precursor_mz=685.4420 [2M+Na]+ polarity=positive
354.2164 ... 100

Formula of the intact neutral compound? C19H29N3O2. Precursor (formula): C38H58N6NaO4+. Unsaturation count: 7. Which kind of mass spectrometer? Bruker timsTOF Pro 2. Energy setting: 40 eV. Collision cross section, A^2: 277.1.
